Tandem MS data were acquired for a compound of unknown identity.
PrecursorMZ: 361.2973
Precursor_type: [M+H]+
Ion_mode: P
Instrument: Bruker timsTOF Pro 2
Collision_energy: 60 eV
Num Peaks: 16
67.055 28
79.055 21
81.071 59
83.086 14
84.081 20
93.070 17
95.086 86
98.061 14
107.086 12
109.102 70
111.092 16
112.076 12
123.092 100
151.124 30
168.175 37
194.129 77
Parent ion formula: C21H37N4O+. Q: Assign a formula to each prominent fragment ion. 194.129 C10H16N3O+; 123.092 C7H11N2+; 109.102 C8H13+; 95.086 C7H11+; 81.071 C6H9+. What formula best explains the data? C21H36N4O. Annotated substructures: urea, pyrazole. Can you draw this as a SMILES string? Cc1nn(C)c(C)c1CCCNC(=O)N1CCCC2(CCCCC2)CC1.
